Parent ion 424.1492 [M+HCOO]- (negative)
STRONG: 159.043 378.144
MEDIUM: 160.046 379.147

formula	C19H20F3N3O2
precursor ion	C20H21F3N3O4-
fragments	378.144 C19H19F3N3O2-, 159.043 C8H6F3-
neutral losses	CH2O2 (formic acid from the adduct) to 378.144
groups	amide, benzene ring, pyridine, morpholine, trifluoromethyl
smiles	O=C(Cc1cccc(C(F)(F)F)c1)NCc1cccnc1N1CCOCC1
name	N-{[2-(morpholin-4-yl)pyridin-3-yl]methyl}-2-[3-(trifluoromethyl)phenyl]acetamide
instrument	Bruker timsTOF Pro 2
collision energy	stepped 20/40/60 eV
ccs	196.9
